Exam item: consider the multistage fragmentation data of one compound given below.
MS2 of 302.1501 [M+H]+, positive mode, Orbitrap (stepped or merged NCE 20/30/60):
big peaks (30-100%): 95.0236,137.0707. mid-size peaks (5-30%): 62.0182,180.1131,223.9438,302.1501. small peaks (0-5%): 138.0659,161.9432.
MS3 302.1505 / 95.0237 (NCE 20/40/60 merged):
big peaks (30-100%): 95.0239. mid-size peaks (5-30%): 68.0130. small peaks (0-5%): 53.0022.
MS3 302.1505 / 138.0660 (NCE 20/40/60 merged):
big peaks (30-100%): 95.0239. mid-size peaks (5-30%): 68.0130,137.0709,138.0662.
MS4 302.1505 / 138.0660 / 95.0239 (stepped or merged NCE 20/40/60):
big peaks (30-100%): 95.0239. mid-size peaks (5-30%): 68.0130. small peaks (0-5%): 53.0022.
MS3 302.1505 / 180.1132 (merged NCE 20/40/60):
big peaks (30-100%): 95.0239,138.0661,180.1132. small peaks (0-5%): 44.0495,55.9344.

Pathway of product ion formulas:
C16H20N3O3+, minus C12H17NO2 gives C4H3N2O+
C16H20N3O3+, minus C10H12O2 gives C6H8N3O+, minus C2H5N gives C4H3N2O+
C16H20N3O3+, minus C7H6O2 gives C9H14N3O+
Question: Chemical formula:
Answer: C16H19N3O3
Question: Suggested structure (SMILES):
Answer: CC(C)n1cc(C(=O)N2CCOc3cc(O)ccc3C2)cn1
